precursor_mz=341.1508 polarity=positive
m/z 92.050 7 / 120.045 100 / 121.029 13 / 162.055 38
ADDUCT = [M+H]+
CANDIDATE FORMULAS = C13H22F2N2O6 (-3.1 ppm), C19H20N2O4 (+3.6 ppm), C17H17FN6O (-3.7 ppm), C19H21ClN4 (-5.7 ppm), C13H29N2O2PS2 (+8.0 ppm); 61 CHNOPSFCl formulas within 10 ppm
FORMULA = C19H20N2O4
FRAGMENTS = 162.055 C9H8NO2+, 120.045 C7H6NO+, 92.050 C6H6N+
GROUPS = ester; amide; methoxy; benzene ring
SMILES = COC(=O)C(Cc1ccccc1)NC(=O)c1ccc(NC(C)=O)cc1
INSTRUMENT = Bruker timsTOF Pro 2
COLLISION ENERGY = 40 eV
CCS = 180.4
